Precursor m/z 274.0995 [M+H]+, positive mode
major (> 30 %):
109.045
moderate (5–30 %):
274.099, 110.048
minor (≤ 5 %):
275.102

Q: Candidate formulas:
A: C8H18Cl2FN5 (-0.4 ppm), C14H12FN3O2 (+3.2 ppm), C13H17ClFNO2 (-3.5 ppm), C10H18ClF2NO3 (-7.7 ppm), C9H15N5O3S (+9.8 ppm); 26 CHNOPSFCl formulas within 10 ppm
Q: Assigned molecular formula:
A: C14H12FN3O2
Q: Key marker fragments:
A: 109.045 = fluorobenzyl
Q: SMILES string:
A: Cc1occc1-c1nnc(NCc2ccc(F)cc2)o1
Q: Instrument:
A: Bruker timsTOF Pro 2
Q: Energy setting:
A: 20 eV
Q: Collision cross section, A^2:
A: 162.3
